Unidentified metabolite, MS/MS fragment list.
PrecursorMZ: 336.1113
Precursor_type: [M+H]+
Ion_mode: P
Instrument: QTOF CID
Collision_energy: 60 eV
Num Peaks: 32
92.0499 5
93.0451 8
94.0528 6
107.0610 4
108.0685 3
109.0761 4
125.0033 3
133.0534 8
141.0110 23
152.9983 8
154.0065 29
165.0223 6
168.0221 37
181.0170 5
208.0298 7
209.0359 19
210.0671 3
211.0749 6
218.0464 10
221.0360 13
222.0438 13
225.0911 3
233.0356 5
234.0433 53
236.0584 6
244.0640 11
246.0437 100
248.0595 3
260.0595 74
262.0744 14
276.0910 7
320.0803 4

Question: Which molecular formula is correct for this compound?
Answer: C16H18ClN3O3
Question: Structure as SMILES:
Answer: c1(Cl)ccc(-c2nnc3n2CCC(C(=O)OC)CC3)c(OC)c1
